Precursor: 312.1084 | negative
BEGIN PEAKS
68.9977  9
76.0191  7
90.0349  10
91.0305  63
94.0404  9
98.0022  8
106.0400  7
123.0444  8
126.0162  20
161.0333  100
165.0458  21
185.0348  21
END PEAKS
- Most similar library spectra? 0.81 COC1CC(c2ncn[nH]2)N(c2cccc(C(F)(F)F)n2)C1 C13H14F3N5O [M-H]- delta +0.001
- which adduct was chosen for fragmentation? [M-H]-
- MolecularFormula: C13H14F3N5O
- The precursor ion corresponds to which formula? C13H13F3N5O-
- Key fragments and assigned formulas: 185.0348 C8H4F3N2-; 161.0333 C6H4F3N2-; 126.0162 C6H2F2N-; 106.0400 C5H4N3-; 94.0404 C4H4N3-; 91.0305 C5H3N2-; 90.0349 C6H4N-; 68.9977 CF3-
- The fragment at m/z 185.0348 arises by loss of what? C5H9N3O
- Structure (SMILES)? COC1CN(c2cccc(C(F)(F)F)n2)CC1c1c[nH]nn1
- MS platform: Bruker timsTOF Pro 2
- Energy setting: 60 eV
- CCS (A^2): 173.3
